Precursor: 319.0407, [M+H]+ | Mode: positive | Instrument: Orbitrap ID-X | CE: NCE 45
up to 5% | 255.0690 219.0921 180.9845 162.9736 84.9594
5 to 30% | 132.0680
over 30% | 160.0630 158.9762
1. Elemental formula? C16H12Cl2N2O
2. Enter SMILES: Cc1nc2ccccc2n(Cc2c(Cl)cccc2Cl)c1=O
